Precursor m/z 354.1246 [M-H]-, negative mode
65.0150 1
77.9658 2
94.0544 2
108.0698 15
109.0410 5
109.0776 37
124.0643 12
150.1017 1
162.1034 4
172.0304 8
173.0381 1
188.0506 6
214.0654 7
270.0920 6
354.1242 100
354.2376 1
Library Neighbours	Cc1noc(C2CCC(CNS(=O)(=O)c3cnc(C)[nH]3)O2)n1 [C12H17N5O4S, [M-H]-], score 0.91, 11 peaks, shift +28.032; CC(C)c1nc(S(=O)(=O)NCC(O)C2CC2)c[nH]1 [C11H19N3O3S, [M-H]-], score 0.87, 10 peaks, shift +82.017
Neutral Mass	355.1314
Formula	C14H21N5O4S
Fragments	214.0654 C8H12N3O2S-, 109.0776 C6H9N2-, 108.0698 C6H8N2-
Smiles	Cc1noc(C2CCC(CNS(=O)(=O)c3c[nH]c(C(C)C)n3)O2)n1
Instrument	Bruker timsTOF Pro 2
Collision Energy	20/40/60 eV combined
Ccs	178.8
